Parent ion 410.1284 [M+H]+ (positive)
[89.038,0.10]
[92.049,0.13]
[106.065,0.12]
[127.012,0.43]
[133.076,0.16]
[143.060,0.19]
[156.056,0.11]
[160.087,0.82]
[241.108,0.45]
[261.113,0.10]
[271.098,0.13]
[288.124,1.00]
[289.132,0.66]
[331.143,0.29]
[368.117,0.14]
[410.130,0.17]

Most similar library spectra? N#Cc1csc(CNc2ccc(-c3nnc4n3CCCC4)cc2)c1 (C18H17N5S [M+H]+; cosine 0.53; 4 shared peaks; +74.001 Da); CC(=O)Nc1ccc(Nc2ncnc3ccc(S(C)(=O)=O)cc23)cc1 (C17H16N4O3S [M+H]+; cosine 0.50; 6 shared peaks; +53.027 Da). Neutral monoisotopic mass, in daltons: 409.1209. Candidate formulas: C18H13F2N9O (0.0 ppm), C20H19N5O3S (+0.6 ppm), C25H16FN3O2 (-3.7 ppm), C13H22F3NO10 (+3.8 ppm), C10H26ClFN7O3PS (-4.1 ppm); 85 CHNOPSFCl formulas within 5 ppm. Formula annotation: C20H19N5O3S. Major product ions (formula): 288.124 C17H14N5+; 241.108 C13H13N4O+; 160.087 C9H10N3+. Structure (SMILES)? CC(=O)N1N=C(c2ccccc2NS(C)(=O)=O)CC1c1cccc2nccnc12. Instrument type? Orbitrap ID-X, MSn scans merged into one pseudo-MS2. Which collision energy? NCE 20/30/40/60 merged.
